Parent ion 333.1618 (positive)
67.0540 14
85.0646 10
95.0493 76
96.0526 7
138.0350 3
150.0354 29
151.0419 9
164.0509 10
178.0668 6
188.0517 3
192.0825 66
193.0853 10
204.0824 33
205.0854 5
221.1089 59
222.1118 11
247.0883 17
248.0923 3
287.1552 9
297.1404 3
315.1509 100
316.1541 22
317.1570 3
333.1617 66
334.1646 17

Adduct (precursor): [M+H]+. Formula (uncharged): C18H21FN2O3. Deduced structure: O=C(N1CCCC(c2nc3ccc(F)cc3o2)C1)C1(O)CCCC1. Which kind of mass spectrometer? Bruker timsTOF Pro 2. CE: 20/40/60 eV combined. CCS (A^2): 173.5.
